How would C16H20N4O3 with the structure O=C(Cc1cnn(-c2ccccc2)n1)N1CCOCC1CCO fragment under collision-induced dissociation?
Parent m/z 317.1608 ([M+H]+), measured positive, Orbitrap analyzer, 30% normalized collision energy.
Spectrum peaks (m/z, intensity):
44.0496 3 C2H6N+
58.0652 17 C3H8N+
71.0491 8 C4H7O+
86.0601 89 C4H8NO+
104.0707 3 C4H10NO2+
114.0915 67 C6H12NO+
132.1020 100 C6H14NO2+
158.0715 52 C9H8N3+
186.0666 4 C10H8N3O+
195.1131 2
229.1090 4 C12H13N4O+
271.1197 12 C14H15N4O2+
299.1510 49 C16H19N4O2+
317.1610 3 C16H21N4O3+
